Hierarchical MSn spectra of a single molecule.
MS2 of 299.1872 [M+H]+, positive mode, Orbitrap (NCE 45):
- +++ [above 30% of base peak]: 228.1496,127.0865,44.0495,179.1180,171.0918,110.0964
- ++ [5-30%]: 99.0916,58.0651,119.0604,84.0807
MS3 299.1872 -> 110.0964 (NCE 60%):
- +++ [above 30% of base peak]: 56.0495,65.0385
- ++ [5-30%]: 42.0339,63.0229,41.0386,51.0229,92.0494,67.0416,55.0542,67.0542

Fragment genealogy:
C17H23N4O+ -(C10H11N3O)-> C7H12N+
Candidate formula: C17H22N4O. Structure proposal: CN1CCC(N2CCC(c3c[nH]c4ncccc34)CC2)C1=O.
